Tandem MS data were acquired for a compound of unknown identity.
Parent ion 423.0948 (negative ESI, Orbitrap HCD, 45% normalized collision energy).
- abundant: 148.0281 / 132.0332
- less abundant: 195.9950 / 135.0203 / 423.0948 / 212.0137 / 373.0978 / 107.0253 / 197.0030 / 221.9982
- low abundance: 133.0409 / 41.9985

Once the [M-H]- adduct is accounted for, M = 423.0948 + 1.0073 = 424.1021 Da.
Elemental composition C18H18F2N4O4S (+0.9 ppm, RDBE 11), picked from 131 formulas within 5 ppm.
Fragment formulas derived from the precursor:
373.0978 C17H17N4O4S-, loss of CF2
221.9982 C8H4N3O3S-, loss of C10H13F2NO
212.0137 C7H6N3O3S-, loss of C11H11F2NO
197.0030 C7H5N2O3S-, loss of C11H12F2N2O
195.9950 C7H4N2O3S-, loss of C11H13F2N2O
133.0409 C7H5N2O-, loss of C11H12F2N2O3S
132.0332 C7H4N2O-, loss of C11H13F2N2O3S
Assign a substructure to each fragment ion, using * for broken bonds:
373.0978 *Oc1ccccc1N1CCN(S(=O)(=O)c2ccc3[nH]c(=O)[nH]c3c2)CC1
212.0137 *N(*)S(=O)(=O)c1ccc2[nH]c(=O)[nH]c2c1
197.0030 *S(=O)(=O)c1ccc2[nH]c(=O)[nH]c2c1
195.9950 *S(=O)(=O)c1ccc2[nH]c(=O)[nH]c2c1
Output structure O=c1[nH]c2ccc(S(=O)(=O)N3CCN(c4ccccc4OC(F)F)CC3)cc2[nH]1, formula C18H18F2N4O4S.
